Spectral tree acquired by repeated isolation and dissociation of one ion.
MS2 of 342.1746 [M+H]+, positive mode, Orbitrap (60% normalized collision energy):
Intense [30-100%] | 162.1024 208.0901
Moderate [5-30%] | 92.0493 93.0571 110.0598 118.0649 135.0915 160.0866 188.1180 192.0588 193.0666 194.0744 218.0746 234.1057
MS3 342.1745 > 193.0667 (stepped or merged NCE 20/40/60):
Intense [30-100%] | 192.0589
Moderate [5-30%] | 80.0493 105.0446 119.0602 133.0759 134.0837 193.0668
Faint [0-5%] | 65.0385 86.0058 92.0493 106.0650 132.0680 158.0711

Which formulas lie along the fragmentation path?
C18H24N5S+ -(C9H13N2)-> C9H11N3S+
Formula: C18H23N5S
Name: 4-cyclopropyl-2-(methylsulfanyl)-6-{4-[(pyridin-2-yl)methyl]piperazin-1-yl}pyrimidine
Smiles: C1CC1c1cc(N2CCN(Cc3ccccn3)CC2)nc(SC)n1
